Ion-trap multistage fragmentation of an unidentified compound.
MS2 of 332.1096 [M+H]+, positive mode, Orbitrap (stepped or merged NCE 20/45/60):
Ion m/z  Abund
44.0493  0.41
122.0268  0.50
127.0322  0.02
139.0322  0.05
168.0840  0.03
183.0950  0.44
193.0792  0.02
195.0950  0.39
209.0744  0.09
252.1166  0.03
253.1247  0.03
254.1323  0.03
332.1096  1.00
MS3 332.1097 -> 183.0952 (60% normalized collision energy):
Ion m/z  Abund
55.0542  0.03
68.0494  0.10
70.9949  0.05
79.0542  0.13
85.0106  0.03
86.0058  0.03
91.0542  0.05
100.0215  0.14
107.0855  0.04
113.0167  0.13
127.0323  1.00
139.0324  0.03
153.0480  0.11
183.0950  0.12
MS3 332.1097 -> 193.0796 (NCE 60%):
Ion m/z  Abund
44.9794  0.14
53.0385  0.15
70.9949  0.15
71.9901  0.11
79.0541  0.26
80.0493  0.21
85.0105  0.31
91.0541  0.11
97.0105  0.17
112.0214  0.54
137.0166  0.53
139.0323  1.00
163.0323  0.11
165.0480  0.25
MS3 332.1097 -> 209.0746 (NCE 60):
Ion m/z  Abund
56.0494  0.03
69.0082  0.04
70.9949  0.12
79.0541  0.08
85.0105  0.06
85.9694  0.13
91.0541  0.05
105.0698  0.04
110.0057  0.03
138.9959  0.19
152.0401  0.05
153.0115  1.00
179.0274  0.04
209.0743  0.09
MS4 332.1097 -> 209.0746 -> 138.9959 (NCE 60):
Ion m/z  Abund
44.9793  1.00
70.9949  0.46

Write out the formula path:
C13H22N3O3S2+ -(C4H7NO3S)-> C9H15N2S+
C13H22N3O3S2+ -(C3H9NO3S)-> C10H13N2S+
C13H22N3O3S2+ -(C3H9NO2S)-> C10H13N2OS+ -(C5H10)-> C5H3N2OS+
Question: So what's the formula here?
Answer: C13H21N3O3S2
Question: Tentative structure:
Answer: CCC1CCc2nc(NC(=O)CN(C)S(C)(=O)=O)sc2C1
